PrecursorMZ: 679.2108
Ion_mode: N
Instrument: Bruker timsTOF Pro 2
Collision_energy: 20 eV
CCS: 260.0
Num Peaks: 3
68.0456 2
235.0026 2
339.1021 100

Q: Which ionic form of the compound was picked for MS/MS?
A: [2M-H]-
Q: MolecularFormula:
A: C15H20N2O5S
